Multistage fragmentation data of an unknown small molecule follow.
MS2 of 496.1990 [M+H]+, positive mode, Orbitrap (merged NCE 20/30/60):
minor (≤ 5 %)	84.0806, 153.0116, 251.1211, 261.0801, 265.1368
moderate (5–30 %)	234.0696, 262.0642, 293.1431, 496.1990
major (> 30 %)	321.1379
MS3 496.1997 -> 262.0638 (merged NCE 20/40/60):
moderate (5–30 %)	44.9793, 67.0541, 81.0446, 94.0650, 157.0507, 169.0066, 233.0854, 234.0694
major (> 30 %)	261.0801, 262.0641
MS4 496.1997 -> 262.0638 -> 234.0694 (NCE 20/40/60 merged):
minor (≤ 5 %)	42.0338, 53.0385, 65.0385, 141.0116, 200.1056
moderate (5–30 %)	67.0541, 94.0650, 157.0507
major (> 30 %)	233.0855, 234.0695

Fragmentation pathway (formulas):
C23H29F3N5O2S+ -(C11H17F3N2)-> C12H12N3O2S+ -(CO)-> C11H12N3OS+
Molecular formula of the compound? C23H28F3N5O2S
SMILES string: CCCNC(=O)C1CCCN(c2ccc(SCC(=O)NCc3ccc(C(F)(F)F)cc3)nn2)C1
